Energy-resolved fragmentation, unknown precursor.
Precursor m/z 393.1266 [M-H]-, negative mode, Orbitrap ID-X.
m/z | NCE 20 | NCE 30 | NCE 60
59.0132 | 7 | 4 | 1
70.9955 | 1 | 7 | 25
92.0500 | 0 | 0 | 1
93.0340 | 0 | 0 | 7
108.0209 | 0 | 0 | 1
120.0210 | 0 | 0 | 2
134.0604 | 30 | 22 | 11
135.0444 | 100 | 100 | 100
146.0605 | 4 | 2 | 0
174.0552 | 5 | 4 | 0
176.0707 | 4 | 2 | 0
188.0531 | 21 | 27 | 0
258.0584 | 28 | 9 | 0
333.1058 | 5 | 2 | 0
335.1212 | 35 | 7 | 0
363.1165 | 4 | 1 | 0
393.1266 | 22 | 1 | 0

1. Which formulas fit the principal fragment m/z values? 335.1212 C20H19N2OS-, 258.0584 C14H12NO2S-, 188.0531 C11H10NS-, 135.0444 C8H7O2-, 134.0604 C8H8NO-
2. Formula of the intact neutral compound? C22H22N2O3S
3. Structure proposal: CC(=O)c1ccc(OCC(=O)NCc2sc(-c3ccccc3C)nc2C)cc1
